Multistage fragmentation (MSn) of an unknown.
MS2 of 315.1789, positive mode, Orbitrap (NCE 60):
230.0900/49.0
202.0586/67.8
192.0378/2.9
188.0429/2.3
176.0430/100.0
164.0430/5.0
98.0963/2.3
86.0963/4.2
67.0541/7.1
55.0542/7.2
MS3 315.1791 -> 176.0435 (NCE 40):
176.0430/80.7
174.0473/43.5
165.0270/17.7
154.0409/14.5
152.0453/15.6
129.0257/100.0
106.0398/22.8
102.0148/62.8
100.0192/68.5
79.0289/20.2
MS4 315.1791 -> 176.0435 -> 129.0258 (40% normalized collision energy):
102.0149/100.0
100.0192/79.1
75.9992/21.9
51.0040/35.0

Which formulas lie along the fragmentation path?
C15H22F3N4+ -(C9H17N)-> C6H5F3N3+ -(CH2FN)-> C5H3F2N2+
Question: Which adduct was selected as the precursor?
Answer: [M+H]+
Question: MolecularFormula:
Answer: C15H21F3N4
Question: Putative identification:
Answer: 1'-[4-(trifluoromethyl)pyrimidin-2-yl]-1,4'-bipiperidine
Question: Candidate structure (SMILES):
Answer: FC(F)(F)c1ccnc(N2CCC(N3CCCCC3)CC2)n1
